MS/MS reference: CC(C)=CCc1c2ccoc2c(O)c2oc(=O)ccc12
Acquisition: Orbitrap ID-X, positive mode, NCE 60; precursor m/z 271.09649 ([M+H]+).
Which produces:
(155.04864 100) = C11H7O+
(69.06959 89) = C5H9+
(227.03369 86)
(171.04372 73) = C11H7O2+
(187.03851 72) = C11H7O3+
(213.05512 68) = C13H9O3+
